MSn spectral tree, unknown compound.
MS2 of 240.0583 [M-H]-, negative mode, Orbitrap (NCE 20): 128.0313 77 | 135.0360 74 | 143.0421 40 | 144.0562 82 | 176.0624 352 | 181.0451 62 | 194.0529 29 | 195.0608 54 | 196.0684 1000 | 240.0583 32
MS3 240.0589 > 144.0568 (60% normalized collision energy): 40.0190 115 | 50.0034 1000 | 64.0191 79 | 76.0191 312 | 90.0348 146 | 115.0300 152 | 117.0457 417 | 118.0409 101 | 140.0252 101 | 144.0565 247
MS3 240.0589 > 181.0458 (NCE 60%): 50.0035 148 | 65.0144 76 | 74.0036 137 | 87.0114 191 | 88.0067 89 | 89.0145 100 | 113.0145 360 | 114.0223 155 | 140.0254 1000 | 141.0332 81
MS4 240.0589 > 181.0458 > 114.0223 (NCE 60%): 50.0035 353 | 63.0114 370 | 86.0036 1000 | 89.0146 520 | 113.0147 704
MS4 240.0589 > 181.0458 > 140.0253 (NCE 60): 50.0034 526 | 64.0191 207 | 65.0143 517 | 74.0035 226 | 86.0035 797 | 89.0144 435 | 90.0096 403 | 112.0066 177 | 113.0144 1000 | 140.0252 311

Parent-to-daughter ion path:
C10H8F2N3O2- -(C2H2F2O2)-> C8H6N3-
C10H8F2N3O2- -(C2H3O2)-> C8H5F2N3- -(CH3F2N)-> C7H2N2-
C10H8F2N3O2- -(C2H3O2)-> C8H5F2N3- -(F2H3)-> C8H2N3-
1. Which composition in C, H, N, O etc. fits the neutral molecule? C10H9F2N3O2
2. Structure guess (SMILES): Cc1nn(CC(=O)O)c2nc(C(F)F)ccc12
